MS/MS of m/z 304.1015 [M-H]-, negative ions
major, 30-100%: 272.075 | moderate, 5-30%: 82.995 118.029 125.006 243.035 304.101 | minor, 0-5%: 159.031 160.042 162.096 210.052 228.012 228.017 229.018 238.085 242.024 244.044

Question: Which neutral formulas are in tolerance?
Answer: C10H18F3NO6 (+0.5 ppm), C16H19NO3S (+0.7 ppm), C9H22ClFN3O3P (+5.4 ppm), C14H16FN5S (-7.4 ppm), C8H15F4N5O3 (-7.6 ppm); 38 CHNOPSFCl formulas within 10 ppm
Question: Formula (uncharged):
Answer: C16H19NO3S
Question: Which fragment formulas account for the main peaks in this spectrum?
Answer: 272.075 C15H14NO2S-; 125.006 C6H5OS-; 82.995 C4H3S-
Question: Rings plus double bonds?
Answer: 8
Question: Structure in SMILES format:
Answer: c1(C(COC)NC(=O)c2ccsc2)ccc(OCC)cc1
Question: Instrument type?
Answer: Bruker timsTOF Pro 2
Question: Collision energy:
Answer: stepped 20/40/60 eV
Question: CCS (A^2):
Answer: 180.2
